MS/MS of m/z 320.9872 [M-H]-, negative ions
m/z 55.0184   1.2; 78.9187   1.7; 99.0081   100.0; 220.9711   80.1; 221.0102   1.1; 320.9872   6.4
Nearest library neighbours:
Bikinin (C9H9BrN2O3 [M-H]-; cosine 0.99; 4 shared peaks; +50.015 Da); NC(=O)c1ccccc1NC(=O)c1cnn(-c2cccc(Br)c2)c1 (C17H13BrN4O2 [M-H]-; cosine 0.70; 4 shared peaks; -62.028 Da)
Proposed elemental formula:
C13H11BrN2O3
Formula, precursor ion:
C13H10BrN2O3-
Determine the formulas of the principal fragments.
220.9711 C9H6BrN2-, 99.0081 C4H3O3-
Give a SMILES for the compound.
c1ccc2c(Br)ccc(NC(=O)CCC(=O)O)c2n1
Which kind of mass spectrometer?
Orbitrap ID-X
Energy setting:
NCE 15%
